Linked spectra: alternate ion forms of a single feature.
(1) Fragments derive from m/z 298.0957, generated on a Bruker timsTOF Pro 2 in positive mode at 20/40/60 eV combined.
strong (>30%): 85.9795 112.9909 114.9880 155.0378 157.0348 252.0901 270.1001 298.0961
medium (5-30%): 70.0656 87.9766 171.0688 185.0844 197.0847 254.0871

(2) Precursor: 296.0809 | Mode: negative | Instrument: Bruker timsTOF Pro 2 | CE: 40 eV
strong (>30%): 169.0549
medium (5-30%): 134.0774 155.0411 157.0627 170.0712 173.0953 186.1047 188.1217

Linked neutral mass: 297.0884 from 298.0957 as [M+H]+, 297.0882 from 296.0809 as [M-H]-
formula: C13H16ClN3O3
fragments: from the [M+H]+ precursor, 270.1001 C12H17ClN3O2+, 252.0901 C12H15ClN3O+, 155.0378 C7H8ClN2+, 112.9909 C4H2ClN2+, 70.0656 C4H8N+
smiles: CC(C)c1ncc(Cl)c(C(=O)N(CC(=O)O)C2CC2)n1
name: 2-{1-[5-chloro-2-(propan-2-yl)pyrimidin-4-yl]-N-cyclopropylformamido}acetic acid
